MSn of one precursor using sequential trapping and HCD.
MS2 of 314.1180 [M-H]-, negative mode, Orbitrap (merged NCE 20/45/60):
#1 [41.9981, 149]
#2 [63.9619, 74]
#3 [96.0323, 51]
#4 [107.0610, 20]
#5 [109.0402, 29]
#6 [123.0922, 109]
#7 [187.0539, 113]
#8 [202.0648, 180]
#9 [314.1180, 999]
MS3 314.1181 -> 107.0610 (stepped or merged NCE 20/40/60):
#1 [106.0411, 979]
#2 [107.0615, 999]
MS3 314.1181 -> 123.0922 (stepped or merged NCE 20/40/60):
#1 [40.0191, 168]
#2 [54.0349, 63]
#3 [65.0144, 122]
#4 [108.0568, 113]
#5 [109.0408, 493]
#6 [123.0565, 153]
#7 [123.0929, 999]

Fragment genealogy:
C13H20N3O4S- -(C7H13NO4S)-> C6H7N2-
C13H20N3O4S- -(C6H9NO4S)-> C7H11N2-
Q: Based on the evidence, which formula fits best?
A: C13H21N3O4S
Q: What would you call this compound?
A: rac-(2R,3S)-3-methyl-N-{[1-methyl-2-(propan-2-yl)-1H-imidazol-4-yl]sulfonyl}oxolane-2-carboxamide
Q: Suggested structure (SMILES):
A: CC(C)c1nc(S(=O)(=O)NC(=O)C2OCCC2C)cn1C
